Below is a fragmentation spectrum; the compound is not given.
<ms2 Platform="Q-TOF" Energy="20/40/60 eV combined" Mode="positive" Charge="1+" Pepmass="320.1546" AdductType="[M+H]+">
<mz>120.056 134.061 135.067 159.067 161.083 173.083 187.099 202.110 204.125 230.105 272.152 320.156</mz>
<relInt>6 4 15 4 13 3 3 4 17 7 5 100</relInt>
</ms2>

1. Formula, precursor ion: C15H22N5OS+
2. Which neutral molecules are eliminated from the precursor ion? CH4S (methanethiol) to 272.152
3. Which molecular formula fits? C15H21N5OS
4. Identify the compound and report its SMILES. c1cn2nc(NC3CCN(C(=O)CC(C)SC)C3)ccc2n1
5. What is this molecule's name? 1-[3-({imidazo[1,2-b]pyridazin-6-yl}amino)pyrrolidin-1-yl]-3-(methylsulfanyl)butan-1-one
